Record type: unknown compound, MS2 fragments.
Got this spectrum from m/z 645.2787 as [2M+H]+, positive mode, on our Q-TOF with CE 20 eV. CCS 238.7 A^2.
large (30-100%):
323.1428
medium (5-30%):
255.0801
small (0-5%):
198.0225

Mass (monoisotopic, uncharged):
322.1351
Formula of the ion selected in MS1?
C32H45N4O6S2+
Give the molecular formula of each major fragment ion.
198.0225 C8H8NO3S+
Formula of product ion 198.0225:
C8H8NO3S+
Formula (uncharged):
C16H22N2O3S
Note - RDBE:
7
Predicted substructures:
amide; sulfonamide; benzene ring
Output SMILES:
C(C)(C1CC1)N(C(=O)c1cc(C)ccc1S(N)(=O)=O)C1CC1
